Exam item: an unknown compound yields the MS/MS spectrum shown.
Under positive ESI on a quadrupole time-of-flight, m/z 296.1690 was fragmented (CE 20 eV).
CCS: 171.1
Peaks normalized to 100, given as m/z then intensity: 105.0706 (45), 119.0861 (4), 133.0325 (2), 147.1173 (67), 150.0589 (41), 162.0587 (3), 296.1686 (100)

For [M+H]+ the neutral molecule weighs 296.1690 - 1.0073 = 295.1617.
Formula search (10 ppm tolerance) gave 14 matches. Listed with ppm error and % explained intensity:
C11H20F3N5O -0.9 ppm, 29%
C14H19F2N5 +3.0 ppm, 100%
C16H25NO2S +3.8 ppm, 100%
C9H22FN7OS +9.0 ppm, 41%
C13H21N5O3 -9.2 ppm, 71%
Tied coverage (C16H25NO2S / C14H19F2N5). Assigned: C16H25NO2S | +3.8 ppm | RDBE 5
Assigned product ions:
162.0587 C6H12NO2S+, loss of C10H14
150.0589 C5H12NO2S+, loss of C11H14
147.1173 C11H15+, loss of C5H11NO2S
119.0861 C9H11+, loss of C7H15NO2S
Which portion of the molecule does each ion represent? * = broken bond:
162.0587 *CNC1CCCS(=O)(=O)C1
150.0589 *NC1CCCS(=O)(=O)C1
147.1173 *CC(C)(C)c1cccc(C)c1
So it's C1C(NCC(C)(C)c2cccc(C)c2)CCCS1(=O)=O, which fits C16H25NO2S.
